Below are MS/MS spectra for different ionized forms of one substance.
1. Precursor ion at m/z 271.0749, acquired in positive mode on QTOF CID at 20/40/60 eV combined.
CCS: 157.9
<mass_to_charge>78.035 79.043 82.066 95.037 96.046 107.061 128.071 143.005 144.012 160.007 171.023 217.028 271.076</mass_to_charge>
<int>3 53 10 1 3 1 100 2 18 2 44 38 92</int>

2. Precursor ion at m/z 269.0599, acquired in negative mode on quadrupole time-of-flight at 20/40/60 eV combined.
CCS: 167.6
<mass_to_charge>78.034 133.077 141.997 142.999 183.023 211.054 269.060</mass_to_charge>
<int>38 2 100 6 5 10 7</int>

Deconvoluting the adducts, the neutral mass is 270.0676 from 271.0749 as [M+H]+, 270.0672 from 269.0599 as [M-H]-.
1. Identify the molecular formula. C11H14N2O4S
2. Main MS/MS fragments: from the [M+H]+ precursor, 217.028 C7H9N2O4S+, 171.023 C6H7N2O2S+, 144.012 C5H6NO2S+, 128.071 C6H10NO2+, 79.043 C5H5N+
3. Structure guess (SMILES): O=C(O)CN(C1CCC1)S(=O)(=O)c1cccnc1
